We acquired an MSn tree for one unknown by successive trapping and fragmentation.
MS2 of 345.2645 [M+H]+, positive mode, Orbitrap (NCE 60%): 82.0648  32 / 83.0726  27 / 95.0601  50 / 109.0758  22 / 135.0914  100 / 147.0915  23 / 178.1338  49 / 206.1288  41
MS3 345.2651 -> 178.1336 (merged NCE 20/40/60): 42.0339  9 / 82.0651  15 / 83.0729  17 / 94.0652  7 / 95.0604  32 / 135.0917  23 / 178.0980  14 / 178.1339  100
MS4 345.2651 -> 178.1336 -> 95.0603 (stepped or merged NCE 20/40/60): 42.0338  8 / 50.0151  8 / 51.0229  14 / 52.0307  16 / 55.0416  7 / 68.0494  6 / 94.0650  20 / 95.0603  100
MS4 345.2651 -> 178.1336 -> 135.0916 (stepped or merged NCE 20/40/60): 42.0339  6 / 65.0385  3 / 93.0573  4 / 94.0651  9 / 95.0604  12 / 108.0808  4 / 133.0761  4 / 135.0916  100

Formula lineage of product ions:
C20H33N4O+ -(C10H17NO)-> C10H16N3+ -(C5H9N)-> C5H7N2+
C20H33N4O+ -(C10H17NO)-> C10H16N3+ -(C2H5N)-> C8H11N2+
1. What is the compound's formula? C20H32N4O
2. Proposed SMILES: CN1CCC(C(=O)NCC2CCC3(CC2)CC3)C(c2ccnn2C)C1
